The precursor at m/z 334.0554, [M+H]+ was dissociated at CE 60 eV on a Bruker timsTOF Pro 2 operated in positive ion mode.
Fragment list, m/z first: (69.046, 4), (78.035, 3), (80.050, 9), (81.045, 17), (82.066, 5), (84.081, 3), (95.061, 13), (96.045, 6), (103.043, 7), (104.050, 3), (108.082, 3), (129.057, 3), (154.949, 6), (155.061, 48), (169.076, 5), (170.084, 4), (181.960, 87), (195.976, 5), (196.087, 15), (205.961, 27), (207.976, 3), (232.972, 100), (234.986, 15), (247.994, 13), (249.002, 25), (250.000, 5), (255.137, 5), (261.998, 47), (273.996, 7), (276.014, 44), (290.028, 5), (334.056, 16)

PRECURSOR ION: C15H17BrN3O+
FRAGMENTS: 276.014 C12H11BrN3+, 261.998 C11H9BrN3+, 234.986 C10H8BrN2+, 232.972 C10H6BrN2+, 196.087 C12H10N3+, 155.061 C10H7N2+, 81.045 C4H5N2+, 80.050 C5H6N+
FORMULA: C15H16BrN3O
RDBE: 9
SMILES: Brc1ccc(-c2nccc(N3CCCOCC3)n2)cc1
